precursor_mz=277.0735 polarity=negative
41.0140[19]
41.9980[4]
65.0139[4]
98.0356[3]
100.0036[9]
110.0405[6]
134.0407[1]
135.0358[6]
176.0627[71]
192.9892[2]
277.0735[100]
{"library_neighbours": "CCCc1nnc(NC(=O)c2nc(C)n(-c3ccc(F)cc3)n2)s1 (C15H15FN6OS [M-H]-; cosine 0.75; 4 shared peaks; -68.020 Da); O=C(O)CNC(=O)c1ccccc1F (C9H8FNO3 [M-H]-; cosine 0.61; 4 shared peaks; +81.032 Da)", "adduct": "[M-H]-", "formula": "C12H11FN4O3", "fragments": "176.0627 C9H7FN3-, 100.0036 C3H2NO3-, 65.0139 C3HN2-", "smiles": "O=C(O)CNC(=O)c1nc(C)n(-c2ccc(F)cc2)n1", "instrument": "Orbitrap ID-X", "collision_energy": "NCE 20/30/60 merged"}
